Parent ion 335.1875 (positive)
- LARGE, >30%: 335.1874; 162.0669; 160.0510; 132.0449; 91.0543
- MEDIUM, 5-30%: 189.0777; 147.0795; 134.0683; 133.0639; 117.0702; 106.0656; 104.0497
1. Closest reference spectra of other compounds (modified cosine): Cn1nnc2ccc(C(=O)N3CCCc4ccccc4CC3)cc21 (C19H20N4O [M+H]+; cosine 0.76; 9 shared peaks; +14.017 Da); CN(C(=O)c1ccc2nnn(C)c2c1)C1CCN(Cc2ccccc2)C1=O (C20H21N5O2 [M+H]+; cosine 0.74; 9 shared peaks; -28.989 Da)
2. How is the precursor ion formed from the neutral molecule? [M+H]+
3. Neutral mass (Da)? 334.1794
4. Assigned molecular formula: C20H22N4O
5. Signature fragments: 91.0543 = benzyl/tropylium
6. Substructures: amide, benzene ring, piperidine
7. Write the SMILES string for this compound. n1nn(C)c2cc(C(=O)N3CCCC(Cc4ccccc4)C3)ccc12
8. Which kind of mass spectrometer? Bruker timsTOF Pro 2
9. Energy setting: 40 eV
10. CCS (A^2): 178.6
